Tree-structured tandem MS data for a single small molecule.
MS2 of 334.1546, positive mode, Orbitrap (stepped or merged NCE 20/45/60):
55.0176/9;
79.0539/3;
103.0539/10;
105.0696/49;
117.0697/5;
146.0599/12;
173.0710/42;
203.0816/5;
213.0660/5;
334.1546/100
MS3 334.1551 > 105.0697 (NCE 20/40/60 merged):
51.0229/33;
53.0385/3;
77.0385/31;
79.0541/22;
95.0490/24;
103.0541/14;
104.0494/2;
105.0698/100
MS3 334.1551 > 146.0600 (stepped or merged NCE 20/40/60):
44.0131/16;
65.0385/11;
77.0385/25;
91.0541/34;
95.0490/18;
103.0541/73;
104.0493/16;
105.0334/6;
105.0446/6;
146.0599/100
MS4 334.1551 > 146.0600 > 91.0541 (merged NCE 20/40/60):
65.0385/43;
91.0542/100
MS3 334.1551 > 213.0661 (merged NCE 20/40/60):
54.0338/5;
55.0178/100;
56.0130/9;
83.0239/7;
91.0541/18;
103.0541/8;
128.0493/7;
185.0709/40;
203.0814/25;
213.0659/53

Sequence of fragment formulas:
C20H20N3O2+ -(C12H11N3O2)-> C8H9+
C20H20N3O2+ -(C11H12N2O)-> C9H8NO+ -(C2HNO)-> C7H7+
C20H20N3O2+ -(C8H11N)-> C12H9N2O2+
1. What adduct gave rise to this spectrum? [M+H]+
2. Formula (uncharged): C20H19N3O2
3. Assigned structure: CC(NC(=O)Cn1cnc(-c2ccccc2)cc1=O)c1ccccc1
